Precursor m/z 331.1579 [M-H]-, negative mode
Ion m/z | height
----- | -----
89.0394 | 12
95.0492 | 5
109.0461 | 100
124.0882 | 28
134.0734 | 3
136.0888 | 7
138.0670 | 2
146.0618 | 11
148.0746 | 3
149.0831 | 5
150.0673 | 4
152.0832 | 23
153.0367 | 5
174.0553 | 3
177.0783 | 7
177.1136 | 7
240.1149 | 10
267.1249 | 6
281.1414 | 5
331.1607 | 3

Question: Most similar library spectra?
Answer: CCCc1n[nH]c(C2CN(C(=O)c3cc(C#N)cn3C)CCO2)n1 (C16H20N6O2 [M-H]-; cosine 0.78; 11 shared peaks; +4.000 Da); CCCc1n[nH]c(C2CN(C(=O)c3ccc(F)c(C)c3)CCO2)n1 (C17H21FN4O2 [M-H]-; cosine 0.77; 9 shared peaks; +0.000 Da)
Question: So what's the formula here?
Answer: C17H21FN4O2
Question: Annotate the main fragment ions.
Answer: 267.1249 C15H15N4O-; 177.1136 C9H13N4-; 177.0783 C8H9N4O-; 152.0832 C7H10N3O-; 149.0831 C7H9N4-; 124.0882 C6H10N3-; 109.0461 C7H6F-; 89.0394 C7H5-
Question: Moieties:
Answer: amide, benzene ring, morpholine, aryl fluoride
Question: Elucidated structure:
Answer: CCCc1n[nH]c(C2CN(C(=O)c3cc(C)ccc3F)CCO2)n1
Question: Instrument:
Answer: Bruker timsTOF Pro 2
Question: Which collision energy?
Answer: 40 eV
Question: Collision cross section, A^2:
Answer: 177.5
